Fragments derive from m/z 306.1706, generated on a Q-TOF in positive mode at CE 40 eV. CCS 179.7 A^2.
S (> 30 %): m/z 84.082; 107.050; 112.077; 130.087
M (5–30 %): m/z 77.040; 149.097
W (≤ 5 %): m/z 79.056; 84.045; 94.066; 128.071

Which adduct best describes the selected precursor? [M+H]+
What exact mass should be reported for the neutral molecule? 305.1627
Annotate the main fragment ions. 130.087 C6H12NO2+; 112.077 C6H10NO+; 107.050 C7H7O+
Signature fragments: 84.082 = tetrahydropyridinium (piperidine type); 77.040 = phenyl
Candidate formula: C17H23NO4
How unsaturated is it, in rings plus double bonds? 7
Suggested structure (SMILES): CC(C)Oc1cccc(CC(=O)N2CCC(C(=O)O)CC2)c1
